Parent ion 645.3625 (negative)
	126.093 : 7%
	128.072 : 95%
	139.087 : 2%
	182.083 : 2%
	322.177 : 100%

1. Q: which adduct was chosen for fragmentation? [2M-H]-
2. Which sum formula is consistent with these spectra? C16H25N3O4
3. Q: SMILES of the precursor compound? C(CCc1nc(C(C)(C)C)no1)C(=O)N1CCC(C(=O)O)CC1
4. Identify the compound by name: 1-[4-(3-tert-butyl-1,2,4-oxadiazol-5-yl)butanoyl]piperidine-4-carboxylic acid
5. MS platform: Bruker timsTOF Pro 2
6. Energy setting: 60 eV
7. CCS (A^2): 270.7
